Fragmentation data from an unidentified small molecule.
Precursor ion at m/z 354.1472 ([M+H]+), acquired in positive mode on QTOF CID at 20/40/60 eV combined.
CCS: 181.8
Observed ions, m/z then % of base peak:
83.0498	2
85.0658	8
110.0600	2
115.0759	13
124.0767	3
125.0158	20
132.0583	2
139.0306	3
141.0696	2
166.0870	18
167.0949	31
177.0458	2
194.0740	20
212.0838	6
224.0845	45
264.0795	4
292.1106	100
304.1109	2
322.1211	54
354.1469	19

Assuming [M+H]+, subtracting the adduct gives 354.1472 - 1.0073 = 353.1399 Da for the neutral.
Mass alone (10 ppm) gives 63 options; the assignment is C18H24ClNO4, error +1.5 ppm, RDBE 7.
Interpretation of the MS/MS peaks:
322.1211 C17H21ClNO3+, loss of methanol (CH4O)
292.1106 C16H19ClNO2+, loss of C2H6O2
224.0845 C12H15ClNO+, loss of C6H10O3
194.0740 C11H13ClN+, loss of C7H12O4
167.0949 C9H13NO2+, loss of C9H12ClO2
Compound: COC1(C(=O)N2CCC(O)(Cc3cccc(Cl)c3)C2)CCOCC1; Formula: C18H24ClNO4
